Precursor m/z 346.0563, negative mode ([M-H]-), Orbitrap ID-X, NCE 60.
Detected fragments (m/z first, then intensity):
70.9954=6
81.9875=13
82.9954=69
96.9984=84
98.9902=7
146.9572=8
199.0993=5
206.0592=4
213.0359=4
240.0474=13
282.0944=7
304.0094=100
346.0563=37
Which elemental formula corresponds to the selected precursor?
C17H16NO3S2-
Loss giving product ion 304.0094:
C3H6
Which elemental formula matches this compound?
C17H17NO3S2
Inferred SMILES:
CC1CCc2oc3ccc(NS(=O)(=O)c4cccs4)cc3c2C1
